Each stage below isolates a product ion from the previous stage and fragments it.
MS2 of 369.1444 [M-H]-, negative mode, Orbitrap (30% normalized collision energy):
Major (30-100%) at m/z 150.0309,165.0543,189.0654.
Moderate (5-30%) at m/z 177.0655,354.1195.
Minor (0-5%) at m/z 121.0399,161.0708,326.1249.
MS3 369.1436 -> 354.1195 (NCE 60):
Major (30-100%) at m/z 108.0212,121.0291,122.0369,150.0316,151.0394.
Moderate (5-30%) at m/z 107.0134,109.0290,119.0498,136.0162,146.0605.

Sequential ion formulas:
C20H21N2O5- -(CH3)-> C19H18N2O5-
Q: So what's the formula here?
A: C20H22N2O5
Q: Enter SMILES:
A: COc1ccc(C(=O)CCNc2ccc3c(c2)OC(C)C(=O)N3)cc1OC
Q: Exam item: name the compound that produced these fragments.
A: 7-{[3-(3,4-dimethoxyphenyl)-3-oxopropyl]amino}-2-methyl-2H-1,4-benzoxazin-3(4H)-one
